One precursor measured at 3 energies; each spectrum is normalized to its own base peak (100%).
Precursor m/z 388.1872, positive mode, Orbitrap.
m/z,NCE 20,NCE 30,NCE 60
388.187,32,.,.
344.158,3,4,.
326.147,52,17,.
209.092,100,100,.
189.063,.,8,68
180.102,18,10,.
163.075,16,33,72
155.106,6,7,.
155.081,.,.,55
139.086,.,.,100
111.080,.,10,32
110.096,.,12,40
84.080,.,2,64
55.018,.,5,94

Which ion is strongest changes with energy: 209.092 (C10H13N2O3+) at the low end, 139.086 (C7H11N2O+) at the high end.
Note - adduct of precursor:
[M+H]+
For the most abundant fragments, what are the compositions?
209.092 C10H13N2O3+; 180.102 C10H14NO2+; 163.075 C10H11O2+; 155.081 C7H11N2O2+; 139.086 C7H11N2O+; 110.096 C7H12N+; 84.080 C5H10N+; 55.018 C3H3O+
Empirical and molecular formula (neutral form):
C20H25N3O5
Structure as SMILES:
O=C(CCN1C(=O)NC2(CCCC2)C1=O)NCCc1ccc2c(c1)OCCO2
